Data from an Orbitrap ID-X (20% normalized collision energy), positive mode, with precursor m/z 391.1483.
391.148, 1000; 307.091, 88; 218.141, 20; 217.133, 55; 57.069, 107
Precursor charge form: [M+H]+
Formulas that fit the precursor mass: C10H21F3N8O3S (+0.2 ppm), C20H23FN2O3S (-0.8 ppm), C22H27ClO2S (-2.6 ppm), C16H32Cl2O4S (+3.0 ppm); 65 CHNOPSFCl formulas within 5 ppm
Determine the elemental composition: C20H23FN2O3S
Diagnostic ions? 57.069 = butyl cation
Deduced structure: C(C)(C)(C)C(=O)N1CCc2ccc(NS(=O)(=O)c3ccc(F)cc3C)cc21
